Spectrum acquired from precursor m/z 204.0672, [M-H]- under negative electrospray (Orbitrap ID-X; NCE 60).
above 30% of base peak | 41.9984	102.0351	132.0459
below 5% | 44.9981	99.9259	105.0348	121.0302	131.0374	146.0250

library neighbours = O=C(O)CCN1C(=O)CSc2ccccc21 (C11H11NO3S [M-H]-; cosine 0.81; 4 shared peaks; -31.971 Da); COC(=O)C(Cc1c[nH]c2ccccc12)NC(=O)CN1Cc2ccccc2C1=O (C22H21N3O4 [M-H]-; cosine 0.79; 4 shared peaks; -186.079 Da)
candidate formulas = C8H12FNO4 (-2.7 ppm), C11H11NO3 (+2.8 ppm), C9H13F2NS (+3.9 ppm)
formula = C11H11NO3
fragments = 132.0459 C8H6NO-, 102.0351 C7H4N-, 41.9984 CNO-
class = Organoheterocyclic compounds > Isoindoles and derivatives
smiles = O=C(O)CCN1Cc2ccccc2C1=O
